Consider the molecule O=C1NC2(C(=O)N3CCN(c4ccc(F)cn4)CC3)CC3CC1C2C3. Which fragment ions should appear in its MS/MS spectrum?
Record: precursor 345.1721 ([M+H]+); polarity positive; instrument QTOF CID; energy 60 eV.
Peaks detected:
strong (>30%): 139.067 [C7H8FN2+] 136.076 91.055 [C7H7+]
medium (5-30%): 93.071 77.039 95.050 [C6H7O+] 108.081 80.051 96.025 [C5H3FN+] 182.110 [C9H13FN3+] 94.066 67.056 [C5H7+] 165.083 [C9H10FN2+]
weak (<5%): 137.051 [C7H6FN2+]
